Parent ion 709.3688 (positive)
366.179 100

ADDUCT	[2M+Na]+
FORMULA	C19H25N3O3
PRECURSOR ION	C38H50N6NaO6+
FRAGMENTS	366.179 C19H25N3NaO3+
INSTRUMENT	Bruker timsTOF Pro 2
COLLISION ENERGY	20 eV
CCS	252.0
